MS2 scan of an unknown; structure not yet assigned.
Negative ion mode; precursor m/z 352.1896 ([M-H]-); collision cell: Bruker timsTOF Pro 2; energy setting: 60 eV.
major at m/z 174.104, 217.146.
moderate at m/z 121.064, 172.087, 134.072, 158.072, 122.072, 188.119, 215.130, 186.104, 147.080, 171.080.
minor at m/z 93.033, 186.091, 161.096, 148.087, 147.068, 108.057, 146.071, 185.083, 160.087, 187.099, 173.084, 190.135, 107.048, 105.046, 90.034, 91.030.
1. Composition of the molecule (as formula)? C18H23N7O
2. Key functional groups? amide; pyrrolidine
3. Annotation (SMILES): C1(c2nc(C3CC3)n[nH]2)CN(C(=O)c2cnc(NC)cn2)CC1C1CC1
